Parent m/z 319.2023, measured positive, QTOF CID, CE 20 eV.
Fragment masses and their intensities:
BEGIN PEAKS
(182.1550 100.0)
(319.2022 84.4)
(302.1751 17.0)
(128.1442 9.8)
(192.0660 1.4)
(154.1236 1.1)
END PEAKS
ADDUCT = [M+H]+
NEUTRAL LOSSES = H3N (ammonia) to 302.1751
FORMULA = C18H26N2O3
SMILES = CC1CCCC(C)N(C(=O)CCOc2ccc(C(N)=O)cc2)C1
